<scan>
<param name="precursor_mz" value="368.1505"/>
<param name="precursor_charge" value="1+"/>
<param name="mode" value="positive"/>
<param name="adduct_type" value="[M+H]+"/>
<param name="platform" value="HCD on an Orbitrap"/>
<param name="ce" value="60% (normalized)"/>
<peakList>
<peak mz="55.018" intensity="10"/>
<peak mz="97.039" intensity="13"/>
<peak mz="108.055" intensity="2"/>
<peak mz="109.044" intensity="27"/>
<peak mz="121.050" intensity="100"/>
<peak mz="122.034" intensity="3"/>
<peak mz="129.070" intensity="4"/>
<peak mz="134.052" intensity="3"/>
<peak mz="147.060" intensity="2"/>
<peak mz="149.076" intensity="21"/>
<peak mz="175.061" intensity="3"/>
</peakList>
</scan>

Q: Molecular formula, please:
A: C19H18FN5O2
Q: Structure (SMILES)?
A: O=C(CCc1nc(-c2ncccn2)no1)N1CCCC1c1cccc(F)c1
